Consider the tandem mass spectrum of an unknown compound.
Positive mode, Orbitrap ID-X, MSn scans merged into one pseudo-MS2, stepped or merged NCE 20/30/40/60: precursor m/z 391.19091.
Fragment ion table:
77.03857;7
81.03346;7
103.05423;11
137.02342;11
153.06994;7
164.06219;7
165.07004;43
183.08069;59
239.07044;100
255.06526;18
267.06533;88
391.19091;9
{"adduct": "[M+H]+", "neutral_mass": "390.1831", "precursor_ion": "C25H27O4+", "fragments": "267.06533 C16H11O4+, 255.06526 C15H11O4+, 239.07044 C15H11O3+", "diagnostic_ions": "77.03857 = phenyl", "formula": "C25H26O4", "rdbe": "13", "class": "Phenylpropanoids and polyketides > Isoflavonoids > Isoflav-2-enes", "np_class": "Shikimates and Phenylpropanoids / Isoflavonoids", "groups": "phenol; benzene ring; prenyl", "smiles": "CC(C)=CCCC(C)=CCc1cc(-c2coc3cc(O)ccc3c2=O)ccc1O", "name": "Corylifol A"}
